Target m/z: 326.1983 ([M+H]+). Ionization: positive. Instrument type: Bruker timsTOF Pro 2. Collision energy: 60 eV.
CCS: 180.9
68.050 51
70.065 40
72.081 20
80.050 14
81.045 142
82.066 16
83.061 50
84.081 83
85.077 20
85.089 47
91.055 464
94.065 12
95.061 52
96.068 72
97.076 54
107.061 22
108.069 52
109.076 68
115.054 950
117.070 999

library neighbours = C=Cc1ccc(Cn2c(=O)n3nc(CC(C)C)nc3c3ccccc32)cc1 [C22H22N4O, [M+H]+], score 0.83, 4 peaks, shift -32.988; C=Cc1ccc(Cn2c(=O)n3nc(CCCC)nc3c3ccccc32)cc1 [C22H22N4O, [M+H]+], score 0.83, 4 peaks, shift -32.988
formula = C18H23N5O
fragments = 117.070 C9H9+, 115.054 C9H7+, 91.055 C7H7+, 84.081 C5H10N+, 81.045 C4H5N2+
groups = amide, tertiary amine, benzene ring, pyrrolidine
smiles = CN(C)C1CN(C(=O)C2Cc3ccccc3C2)CC1n1ccnn1
